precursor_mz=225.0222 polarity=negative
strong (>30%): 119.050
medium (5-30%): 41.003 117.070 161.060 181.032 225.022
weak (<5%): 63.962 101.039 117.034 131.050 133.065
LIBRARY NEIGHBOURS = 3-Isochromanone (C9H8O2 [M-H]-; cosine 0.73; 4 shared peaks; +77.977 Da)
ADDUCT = [M-H]-
FORMULA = C10H10O4S
FRAGMENTS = 181.032 C9H9O2S-; 161.060 C10H9O2-; 119.050 C8H7O-; 117.070 C9H9-; 101.039 C8H5-; 41.003 C2HO-
SMILES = O=C(O)CC1CS(=O)(=O)c2ccccc21
INSTRUMENT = Orbitrap ID-X
COLLISION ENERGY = NCE 20
